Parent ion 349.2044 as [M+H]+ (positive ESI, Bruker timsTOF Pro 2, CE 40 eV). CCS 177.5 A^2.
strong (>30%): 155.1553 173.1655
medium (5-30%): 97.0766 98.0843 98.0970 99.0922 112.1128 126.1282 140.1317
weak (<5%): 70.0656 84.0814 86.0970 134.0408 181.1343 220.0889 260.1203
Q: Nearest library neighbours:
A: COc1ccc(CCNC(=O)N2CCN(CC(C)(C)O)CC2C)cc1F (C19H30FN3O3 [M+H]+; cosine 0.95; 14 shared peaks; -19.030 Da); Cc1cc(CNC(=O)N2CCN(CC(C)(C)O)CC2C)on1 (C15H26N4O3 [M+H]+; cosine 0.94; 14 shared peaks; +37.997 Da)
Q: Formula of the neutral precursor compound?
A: C18H25FN4O2
Q: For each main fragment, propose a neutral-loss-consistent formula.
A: 173.1655 C9H21N2O+; 155.1553 C9H19N2+; 140.1317 C8H16N2+; 112.1128 C7H14N+; 99.0922 C5H11N2+; 98.0970 C6H12N+; 98.0843 C5H10N2+; 97.0766 C5H9N2+
Q: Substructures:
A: alcohol; tertiary amine; nitrile; urea; benzene ring; piperazine; aryl fluoride
Q: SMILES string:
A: c1(CNC(=O)N2CCN(CC(C)(C)O)CC2C)cc(C#N)ccc1F
